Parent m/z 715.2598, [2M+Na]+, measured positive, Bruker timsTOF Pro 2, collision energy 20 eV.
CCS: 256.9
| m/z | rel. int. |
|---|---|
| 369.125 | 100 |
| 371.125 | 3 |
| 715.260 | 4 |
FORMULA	C18H22N2O3S
